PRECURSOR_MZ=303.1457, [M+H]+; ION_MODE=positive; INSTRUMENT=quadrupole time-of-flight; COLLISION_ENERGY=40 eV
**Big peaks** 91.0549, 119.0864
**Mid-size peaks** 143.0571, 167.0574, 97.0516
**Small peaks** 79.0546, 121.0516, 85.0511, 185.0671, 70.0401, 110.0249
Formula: C15H18N4O3
Smiles: CC(C)(CC(=O)Nc1ncn(CC(=O)O)n1)c1ccccc1
